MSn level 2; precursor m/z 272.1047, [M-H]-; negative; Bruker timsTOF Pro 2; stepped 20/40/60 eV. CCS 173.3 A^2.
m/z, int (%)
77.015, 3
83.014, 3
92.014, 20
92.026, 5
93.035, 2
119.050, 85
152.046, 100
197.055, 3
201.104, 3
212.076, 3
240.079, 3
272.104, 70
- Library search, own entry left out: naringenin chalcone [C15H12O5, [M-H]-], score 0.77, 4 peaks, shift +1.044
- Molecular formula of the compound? C14H15N3O3
- SMILES: COC(=O)c1ccc(NC(C)c2cccc(O)c2)nn1
